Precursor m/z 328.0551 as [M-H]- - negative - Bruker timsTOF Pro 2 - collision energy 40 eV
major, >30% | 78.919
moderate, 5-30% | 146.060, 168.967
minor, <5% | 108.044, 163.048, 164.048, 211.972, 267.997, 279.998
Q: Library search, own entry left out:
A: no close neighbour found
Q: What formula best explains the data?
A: C14H20BrNO3
Q: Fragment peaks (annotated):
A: 267.997 C11H11BrNO2-; 168.967 C7H6Br-; 146.060 C9H8NO-; 78.919 Br-
Q: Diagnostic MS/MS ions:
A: 78.919 = bromide
Q: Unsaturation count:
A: 5
Q: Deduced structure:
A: COCCC(C)(O)CNC(=O)c1ccc(Br)c(C)c1
